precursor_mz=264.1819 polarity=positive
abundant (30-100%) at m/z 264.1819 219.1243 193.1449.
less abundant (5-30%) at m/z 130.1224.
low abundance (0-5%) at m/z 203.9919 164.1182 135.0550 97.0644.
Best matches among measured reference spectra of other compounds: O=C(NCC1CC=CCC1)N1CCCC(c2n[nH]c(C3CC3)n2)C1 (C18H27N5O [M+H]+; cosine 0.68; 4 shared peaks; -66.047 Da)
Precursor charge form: [M+H]+
Proposed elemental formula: C13H21N5O
double_bond_equivalents: 6
What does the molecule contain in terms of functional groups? urea; piperidine
Annotation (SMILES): CCNC(=O)N1CCCC(c2nnc3n2CCC3)C1
Which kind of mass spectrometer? Orbitrap ID-X
Energy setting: NCE 20%
